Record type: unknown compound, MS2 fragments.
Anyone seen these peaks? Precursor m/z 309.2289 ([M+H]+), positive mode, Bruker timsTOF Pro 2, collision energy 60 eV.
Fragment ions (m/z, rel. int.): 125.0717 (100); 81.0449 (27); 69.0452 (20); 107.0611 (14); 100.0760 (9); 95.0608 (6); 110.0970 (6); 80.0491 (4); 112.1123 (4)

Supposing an [M+H]+ ion, M works out to 309.2289 - 1.0073 = 308.2216 Da.
My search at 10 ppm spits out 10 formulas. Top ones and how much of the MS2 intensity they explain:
C9H28N10S -0.9 ppm, 16%
C16H28N4O2 +1.3 ppm, 98%
C9H25FN10O +6.3 ppm, 20%
The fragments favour C16H28N4O2 (+1.3 ppm; RDBE 5).
So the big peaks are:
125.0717 C6H9N2O+, loss of C10H20N2O
112.1123 C7H14N+, loss of C9H15N3O2
110.0970 C7H12N+, loss of C9H17N3O2
107.0611 C6H7N2+, loss of C10H22N2O2
100.0760 C5H10NO+, loss of C11H19N3O; methylene-morpholinium
95.0608 C5H7N2+, loss of C11H22N2O2
81.0449 C4H5N2+, loss of C12H24N2O2
80.0491 C5H6N+, loss of C11H23N3O2
69.0452 C3H5N2+, loss of C13H24N2O2
Each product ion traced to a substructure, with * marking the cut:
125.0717 *CC(O)Cn1cccn1
112.1123 *CC1CCN(C*)CC1
110.0970 *CC1CCN(C*)CC1
107.0611 *CC(*)Cn1cccn1
Confirmed: OC(CN1CCC(CN2CCOCC2)CC1)Cn1cccn1 (C16H28N4O2).
Because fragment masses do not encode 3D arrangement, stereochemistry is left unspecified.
